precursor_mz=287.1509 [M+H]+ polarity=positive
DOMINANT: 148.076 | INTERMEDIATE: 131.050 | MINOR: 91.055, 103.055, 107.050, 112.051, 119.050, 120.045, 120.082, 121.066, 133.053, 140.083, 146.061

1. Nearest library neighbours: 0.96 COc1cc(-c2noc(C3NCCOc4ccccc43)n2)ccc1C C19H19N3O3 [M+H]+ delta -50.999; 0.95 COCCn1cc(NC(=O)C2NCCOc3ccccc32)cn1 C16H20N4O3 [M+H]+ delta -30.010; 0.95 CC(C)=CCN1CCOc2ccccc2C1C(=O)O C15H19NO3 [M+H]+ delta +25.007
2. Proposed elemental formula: C15H18N4O2
3. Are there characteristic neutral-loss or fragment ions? 91.055 = benzyl/tropylium
4. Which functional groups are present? amide; secondary amine; benzene ring; pyrazole
5. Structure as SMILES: c12ccccc1OCCNC2C(=O)Nc1cnn(CC)c1
6. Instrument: Bruker timsTOF Pro 2
7. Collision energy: 40 eV
8. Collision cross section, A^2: 163.7
